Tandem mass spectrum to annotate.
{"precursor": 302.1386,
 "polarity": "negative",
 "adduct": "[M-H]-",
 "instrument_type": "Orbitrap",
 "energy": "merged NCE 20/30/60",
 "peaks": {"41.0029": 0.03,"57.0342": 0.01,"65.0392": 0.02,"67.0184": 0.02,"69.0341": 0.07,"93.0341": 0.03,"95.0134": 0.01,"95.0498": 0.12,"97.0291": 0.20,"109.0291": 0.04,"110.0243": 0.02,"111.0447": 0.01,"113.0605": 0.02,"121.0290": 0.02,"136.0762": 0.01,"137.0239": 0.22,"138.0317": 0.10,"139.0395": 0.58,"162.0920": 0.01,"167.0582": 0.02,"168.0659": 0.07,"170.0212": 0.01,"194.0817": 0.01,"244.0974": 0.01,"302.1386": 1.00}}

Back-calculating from [M-H]-, 302.1386 + 1.0073 yields a neutral mass of 303.1459 Da.
Neutral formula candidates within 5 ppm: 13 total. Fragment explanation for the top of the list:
C11H22N5O3P -0.5 ppm, 99%
C10H18FN7O3 +1.2 ppm, 99%
C15H23F2NOS -3.2 ppm, 79%
C17H21NO4 -3.9 ppm, 99%
Tied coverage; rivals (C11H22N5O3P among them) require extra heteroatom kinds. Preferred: C17H21NO4, -3.9 ppm, RDBE 8.
Product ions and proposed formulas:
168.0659 C8H10NO3-, loss of C9H10O
139.0395 C7H7O3-, loss of C10H13NO
138.0317 C7H6O3-, loss of C10H14NO
137.0239 C7H5O3-, loss of C10H15NO
109.0291 C6H5O2-, loss of C11H15NO2
95.0498 C6H7O-, loss of C11H13NO3
93.0341 C6H5O-, loss of C11H15NO3
69.0341 C4H5O-, loss of C13H15NO3
Possible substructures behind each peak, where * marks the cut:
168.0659 *NCC(O)c1cc(O)cc(O)c1
139.0395 *C(O)c1cc(O)cc(O)c1
138.0317 *C(O)c1cc(O)cc(O)c1
137.0239 *C(O)c1cc(O)cc(O)c1
Structural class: Phenethylamines
Best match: fenoterol (C17H21NO4), SMILES c1(O)cc(O)cc(C(O)CNC(C)Cc2ccc(O)cc2)c1
